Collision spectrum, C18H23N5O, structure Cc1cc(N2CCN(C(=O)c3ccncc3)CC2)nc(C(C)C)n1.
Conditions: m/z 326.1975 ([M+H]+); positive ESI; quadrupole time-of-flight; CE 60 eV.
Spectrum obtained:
78.034=86 [C5H4N+]
83.061=8 [C4H7N2+]
106.029=100 [C6H4NO+]
109.077=11 [C6H9N2+]
121.076=12 [C7H9N2+]
122.083=6 [C7H10N2+]
135.092=16 [C8H11N2+]
136.088=6 [C7H10N3+]
136.100=12 [C8H12N2+]
137.107=5 [C8H13N2+]
162.103=31 [C9H12N3+]
164.119=16 [C9H14N3+]
175.087=40 [C10H11N2O+]
178.134=14 [C10H16N3+]
310.167=12 [C17H20N5O+]
Collision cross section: 187.6
